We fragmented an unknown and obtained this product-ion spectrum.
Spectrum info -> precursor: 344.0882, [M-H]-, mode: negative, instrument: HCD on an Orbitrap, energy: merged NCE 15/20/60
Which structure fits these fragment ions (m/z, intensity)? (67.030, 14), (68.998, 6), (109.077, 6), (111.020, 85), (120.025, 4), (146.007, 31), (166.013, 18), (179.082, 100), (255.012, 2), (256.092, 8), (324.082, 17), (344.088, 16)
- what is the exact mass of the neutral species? 345.0947
- Detected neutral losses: FH (hydrogen fluoride) to 324.082
- Deduce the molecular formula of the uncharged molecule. C17H16FN3O2S
- Structure, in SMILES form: N#Cc1ccc(F)c(CSc2nc(O)cc(=O)n2C2CCCC2)c1
